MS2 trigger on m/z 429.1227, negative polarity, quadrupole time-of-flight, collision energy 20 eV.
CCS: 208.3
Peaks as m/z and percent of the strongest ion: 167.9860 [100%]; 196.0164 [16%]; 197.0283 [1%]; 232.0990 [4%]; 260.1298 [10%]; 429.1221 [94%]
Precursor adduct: [M-H]-
Molecular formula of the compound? C22H23ClN2O5
Annotate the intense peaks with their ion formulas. 260.1298 C15H18NO3-, 232.0990 C13H14NO3-, 196.0164 C9H7ClNO2-, 167.9860 C7H3ClNO2-
To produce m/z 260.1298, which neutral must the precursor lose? C7H4ClNO2
What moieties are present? amide, benzene ring, aryl chloride
Structural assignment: c1cc2c(cc1Cl)oc(=O)n2CCC(=O)NCc1cc2c(cc1OCC)CC(C)O2
